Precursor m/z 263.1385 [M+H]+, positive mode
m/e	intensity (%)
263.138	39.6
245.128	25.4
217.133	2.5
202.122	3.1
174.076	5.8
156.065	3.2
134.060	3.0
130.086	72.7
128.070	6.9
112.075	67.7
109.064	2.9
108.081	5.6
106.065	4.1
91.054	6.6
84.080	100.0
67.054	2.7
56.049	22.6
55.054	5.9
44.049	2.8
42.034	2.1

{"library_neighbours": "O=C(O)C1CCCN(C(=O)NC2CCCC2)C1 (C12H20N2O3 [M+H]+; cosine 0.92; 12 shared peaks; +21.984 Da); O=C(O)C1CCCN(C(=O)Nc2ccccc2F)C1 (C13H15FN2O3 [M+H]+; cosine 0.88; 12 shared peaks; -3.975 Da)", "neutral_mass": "262.1317", "formula": "C14H18N2O3", "fragments": "130.086 C6H12NO2+, 112.075 C6H10NO+, 84.080 C5H10N+", "smiles": "Cc1cccc(NC(=O)N2CCCC(C(=O)O)C2)c1", "instrument": "Orbitrap ID-X", "collision_energy": "merged NCE 20/30/60"}
